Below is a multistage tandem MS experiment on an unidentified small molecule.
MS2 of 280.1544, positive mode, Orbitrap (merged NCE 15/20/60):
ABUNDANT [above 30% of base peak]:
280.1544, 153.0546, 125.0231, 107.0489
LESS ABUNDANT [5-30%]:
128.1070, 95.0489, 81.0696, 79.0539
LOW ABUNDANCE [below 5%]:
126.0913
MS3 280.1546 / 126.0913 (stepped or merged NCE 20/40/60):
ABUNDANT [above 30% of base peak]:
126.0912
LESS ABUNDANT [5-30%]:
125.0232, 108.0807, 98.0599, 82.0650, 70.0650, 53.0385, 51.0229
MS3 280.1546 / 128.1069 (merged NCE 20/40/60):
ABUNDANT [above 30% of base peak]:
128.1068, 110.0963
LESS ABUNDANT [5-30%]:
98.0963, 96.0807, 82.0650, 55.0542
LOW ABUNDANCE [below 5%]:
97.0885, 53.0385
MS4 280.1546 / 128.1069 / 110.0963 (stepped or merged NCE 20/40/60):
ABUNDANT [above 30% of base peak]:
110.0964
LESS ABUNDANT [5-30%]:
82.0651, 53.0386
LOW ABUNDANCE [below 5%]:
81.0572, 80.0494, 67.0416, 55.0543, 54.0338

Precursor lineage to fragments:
C15H22NO4+, minus C8H10O3 gives C7H12NO+
C15H22NO4+, minus C8H8O3 gives C7H14NO+, minus H2O gives C7H12N+
- What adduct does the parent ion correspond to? [M+H]+
- What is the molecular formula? C15H21NO4
- Give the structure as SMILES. CCc1oc(C(=O)O)cc1CN1CCCC2OCCC21
